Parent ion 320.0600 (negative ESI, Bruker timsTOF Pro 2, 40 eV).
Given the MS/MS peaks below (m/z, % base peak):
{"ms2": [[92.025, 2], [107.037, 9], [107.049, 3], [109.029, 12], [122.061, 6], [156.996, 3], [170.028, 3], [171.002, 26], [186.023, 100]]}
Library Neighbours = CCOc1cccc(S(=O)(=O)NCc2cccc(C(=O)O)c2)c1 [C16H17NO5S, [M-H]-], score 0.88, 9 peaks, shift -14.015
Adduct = [M-H]-
Formula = C15H15NO5S
Groups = carboxylic acid, methoxy, sulfonamide, benzene ring
Name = 4-[(3-methoxybenzenesulfonamido)methyl]benzoic acid
Smiles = COc1cccc(S(=O)(=O)NCc2ccc(C(=O)O)cc2)c1
